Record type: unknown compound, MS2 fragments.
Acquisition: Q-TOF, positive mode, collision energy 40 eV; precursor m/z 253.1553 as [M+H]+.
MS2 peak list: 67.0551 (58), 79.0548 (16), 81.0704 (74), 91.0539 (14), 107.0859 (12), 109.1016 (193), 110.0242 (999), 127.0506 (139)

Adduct [M+H]+ -> M = 253.1553 - 1.0073 = 252.1480 Da
Filtering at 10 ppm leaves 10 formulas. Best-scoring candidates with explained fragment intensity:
C13H20N2O3 +2.5 ppm, 100%
C8H21ClN6O +5.9 ppm, 76%
C11H17FN6 -7.3 ppm, 24%
Highest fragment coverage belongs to C13H20N2O3, which deviates by +2.5 ppm and has RDBE 5.
What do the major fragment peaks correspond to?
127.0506 C5H7N2O2+, loss of C8H14O
110.0242 C5H4NO2+, loss of C8H17NO
109.1016 C8H13+, loss of C5H8N2O3
81.0704 C6H9+, loss of C7H12N2O3
67.0551 C5H7+, loss of C8H14N2O3
Substructure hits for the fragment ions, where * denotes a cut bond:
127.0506 *NC(=O)c1nocc1C
110.0242 *C(=O)c1nocc1C
109.1016 *CC1(*)CCCC1(C)C
81.0704 *CCCC(*)(C)C
These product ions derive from Cc1conc1C(=O)NC1(CO)CCCC1(C)C, molecular formula C13H20N2O3.
